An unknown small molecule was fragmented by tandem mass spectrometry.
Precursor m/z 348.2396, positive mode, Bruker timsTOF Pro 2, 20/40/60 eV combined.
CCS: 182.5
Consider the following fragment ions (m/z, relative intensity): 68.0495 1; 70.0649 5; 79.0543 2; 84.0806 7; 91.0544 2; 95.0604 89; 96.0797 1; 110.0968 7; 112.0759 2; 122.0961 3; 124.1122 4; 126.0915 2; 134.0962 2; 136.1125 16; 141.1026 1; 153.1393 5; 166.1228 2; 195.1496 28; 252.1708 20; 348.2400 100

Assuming [M+H]+, subtracting the adduct gives 348.2396 - 1.0073 = 347.2323 Da for the neutral.
With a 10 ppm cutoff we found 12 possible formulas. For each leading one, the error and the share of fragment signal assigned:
C18H29N5O2 +0.6 ppm, 99%
C13H30ClN9 +3.0 ppm, 94%
C16H28F3N5 +7.6 ppm, 96%
Fragment-based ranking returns C18H29N5O2; error = +0.6 ppm, RDBE = 7.
Top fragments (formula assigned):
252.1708 C13H22N3O2+, loss of C5H8N2
195.1496 C11H19N2O+, loss of C7H11N3O
136.1125 C9H14N+, loss of C9H16N4O2
110.0968 C7H12N+, loss of C11H18N4O2
95.0604 C5H7N2+, loss of C13H23N3O2
Each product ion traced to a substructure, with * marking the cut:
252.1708 *N(C)C(=O)CN1CCCC1C1CCCN1C(C)=O
195.1496 *CN1CCCC1C1CCCN1C(C)=O
95.0604 *Cc1cnn(C)c1
Annotated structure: 2-{1'-acetyl-[2,2'-bipyrrolidin]-1-yl}-N-methyl-N-[(1-methyl-1H-pyrazol-4-yl)methyl]acetamide (C18H29N5O2), CC(=O)N1CCCC1C1CCCN1CC(=O)N(C)Cc1cnn(C)c1
